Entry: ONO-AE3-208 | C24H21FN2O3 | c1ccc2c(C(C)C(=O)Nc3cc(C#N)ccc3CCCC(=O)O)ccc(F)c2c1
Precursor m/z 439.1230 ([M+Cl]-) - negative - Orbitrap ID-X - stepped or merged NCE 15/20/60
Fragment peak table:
(131.061 20) = C8H7N2-
(143.061 12) = C9H7N2-
(159.092 11) = C10H11N2-
(185.071 6) = C11H9N2O-
(307.076 6)
(337.087 12)
(348.140 7) = C22H19FNO2-
(378.150 28) = C23H21FNO3-
(403.145 100) = C24H20FN2O3-
